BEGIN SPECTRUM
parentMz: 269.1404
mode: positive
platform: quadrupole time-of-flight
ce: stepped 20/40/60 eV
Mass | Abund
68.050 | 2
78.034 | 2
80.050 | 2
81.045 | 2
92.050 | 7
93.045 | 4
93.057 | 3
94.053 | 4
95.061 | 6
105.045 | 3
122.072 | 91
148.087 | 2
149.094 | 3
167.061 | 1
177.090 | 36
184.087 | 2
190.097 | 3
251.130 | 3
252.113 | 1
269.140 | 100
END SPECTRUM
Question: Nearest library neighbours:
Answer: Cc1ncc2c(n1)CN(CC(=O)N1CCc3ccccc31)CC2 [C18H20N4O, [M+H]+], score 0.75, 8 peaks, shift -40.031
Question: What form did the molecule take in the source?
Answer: [M+H]+
Question: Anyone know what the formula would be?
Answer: C15H16N4O
Question: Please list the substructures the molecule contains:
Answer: lactam, pyridine
Question: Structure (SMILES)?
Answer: O=C1CCCN1c1ccc(NCc2ccccn2)nc1
